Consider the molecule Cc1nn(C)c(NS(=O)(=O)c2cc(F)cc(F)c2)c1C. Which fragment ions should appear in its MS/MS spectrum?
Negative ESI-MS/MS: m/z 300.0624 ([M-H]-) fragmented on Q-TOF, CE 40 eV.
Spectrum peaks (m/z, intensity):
strong, over 30% at m/z 113.020 [C6H3F2-], 124.088 [C6H10N3-], 176.983 [C6H3F2O2S-], 221.076.
medium, 5 to 30% at m/z 93.015 [C6H2F-], 109.064, 128.031, 129.016, 153.027, 220.069, 236.100, 300.062 [C12H12F2N3O2S-].
